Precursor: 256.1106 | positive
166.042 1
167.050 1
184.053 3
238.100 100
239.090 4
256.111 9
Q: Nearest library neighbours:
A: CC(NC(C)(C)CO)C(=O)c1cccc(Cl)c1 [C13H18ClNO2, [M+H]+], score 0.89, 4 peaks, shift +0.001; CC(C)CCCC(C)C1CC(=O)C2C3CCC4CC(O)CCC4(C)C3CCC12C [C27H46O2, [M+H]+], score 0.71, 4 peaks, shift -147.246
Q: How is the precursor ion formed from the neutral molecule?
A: [M+H]+
Q: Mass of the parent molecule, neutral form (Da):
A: 255.1026
Q: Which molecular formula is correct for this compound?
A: C13H18ClNO2
Q: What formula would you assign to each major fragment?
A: 238.100 C13H17ClNO+
Q: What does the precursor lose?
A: H2O (water) to 238.100
Q: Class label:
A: Organoheterocyclic compounds > Oxazinanes
Q: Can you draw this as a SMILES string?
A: CC1NC(C)(C)COC1(O)c1cccc(Cl)c1
Q: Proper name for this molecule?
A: Radafaxine
Q: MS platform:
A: Orbitrap ID-X
Q: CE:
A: 15% (normalized)
